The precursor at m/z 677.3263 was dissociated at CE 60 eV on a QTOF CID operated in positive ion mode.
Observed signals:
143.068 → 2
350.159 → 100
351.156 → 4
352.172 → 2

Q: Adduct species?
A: [2M+Na]+
Q: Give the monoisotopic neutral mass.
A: 327.1695
Q: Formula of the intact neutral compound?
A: C17H21N5O2
